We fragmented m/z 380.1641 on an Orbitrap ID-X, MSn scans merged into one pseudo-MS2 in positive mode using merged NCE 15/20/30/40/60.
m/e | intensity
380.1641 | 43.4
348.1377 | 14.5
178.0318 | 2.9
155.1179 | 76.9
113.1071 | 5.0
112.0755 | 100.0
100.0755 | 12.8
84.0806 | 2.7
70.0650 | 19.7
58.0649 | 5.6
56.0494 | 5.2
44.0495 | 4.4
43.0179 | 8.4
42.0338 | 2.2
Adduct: [M+H]+
Formula: C18H25N3O4S
Groups: ester; amide; methoxy; tertiary amine; thiophene
Smiles: COC(=O)c1c(NC(=O)CN2CCCN(C(C)=O)CC2)sc2c1CCC2
